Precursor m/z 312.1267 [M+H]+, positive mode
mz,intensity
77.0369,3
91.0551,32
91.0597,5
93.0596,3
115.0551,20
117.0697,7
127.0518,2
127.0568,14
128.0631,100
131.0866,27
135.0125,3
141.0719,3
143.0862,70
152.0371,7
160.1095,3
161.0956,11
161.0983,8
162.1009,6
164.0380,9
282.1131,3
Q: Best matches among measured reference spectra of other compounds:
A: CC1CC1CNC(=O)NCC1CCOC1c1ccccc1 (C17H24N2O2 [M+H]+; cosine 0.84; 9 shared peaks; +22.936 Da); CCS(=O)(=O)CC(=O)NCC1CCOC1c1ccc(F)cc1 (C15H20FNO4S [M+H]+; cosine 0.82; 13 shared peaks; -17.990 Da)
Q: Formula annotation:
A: C15H21NO4S
Q: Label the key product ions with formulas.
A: 164.0380 C5H10NO3S+, 161.0956 C11H13O+, 143.0862 C11H11+, 131.0866 C10H11+, 128.0631 C10H8+, 117.0697 C9H9+, 115.0551 C9H7+, 91.0551 C7H7+
Q: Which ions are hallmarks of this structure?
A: 91.0551 = benzyl/tropylium, 77.0369 = phenyl
Q: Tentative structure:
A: CCS(=O)(=O)CC(=O)NCC1CCOC1c1ccccc1
Q: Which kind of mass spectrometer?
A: Bruker timsTOF Pro 2
Q: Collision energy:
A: 20/40/60 eV combined
Q: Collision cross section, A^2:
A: 166.9
